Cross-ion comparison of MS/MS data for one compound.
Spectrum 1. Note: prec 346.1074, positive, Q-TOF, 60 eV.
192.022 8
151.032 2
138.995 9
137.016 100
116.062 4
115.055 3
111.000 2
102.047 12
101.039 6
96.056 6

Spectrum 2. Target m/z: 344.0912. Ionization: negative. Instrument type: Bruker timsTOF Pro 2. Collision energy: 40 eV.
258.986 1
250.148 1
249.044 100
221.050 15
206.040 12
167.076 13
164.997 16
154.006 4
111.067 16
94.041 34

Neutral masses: 345.1001 from 346.1074 as [M+H]+, 345.0985 from 344.0912 as [M-H]-.
Question: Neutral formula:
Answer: C16H16ClN5O2
Question: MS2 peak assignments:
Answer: from the [M-H]- precursor, 249.044 C12H10ClN2O2-; 221.050 C11H10ClN2O-; 206.040 C11H9ClNO-; 111.067 C4H7N4-; 94.041 C4H4N3-
Question: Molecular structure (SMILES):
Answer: CC(NC(=O)CCc1ncc(-c2ccc(Cl)cc2)o1)c1nc[nH]n1
